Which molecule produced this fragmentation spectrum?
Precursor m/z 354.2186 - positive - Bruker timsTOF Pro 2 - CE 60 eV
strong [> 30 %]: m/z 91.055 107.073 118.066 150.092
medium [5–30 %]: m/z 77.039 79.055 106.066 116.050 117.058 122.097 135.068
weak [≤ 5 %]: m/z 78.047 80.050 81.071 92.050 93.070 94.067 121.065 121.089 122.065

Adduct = [M+H]+
Precursor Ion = C21H28N3O2+
Fragments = 150.092 C9H12NO+; 135.068 C8H9NO+; 122.097 C8H12N+; 118.066 C8H8N+; 117.058 C8H7N+; 107.073 C7H9N+; 106.066 C7H8N+; 91.055 C7H7+
Diagnostic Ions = 91.055 = benzyl/tropylium, 77.039 = phenyl
Formula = C21H27N3O2
Rdbe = 10
Groups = amide; methoxy; tertiary amine; benzene ring; pyridine; piperazine
Smiles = COc1cc(C)c(CN2CCN(C(=O)Cc3ccccc3)CC2)c(C)n1
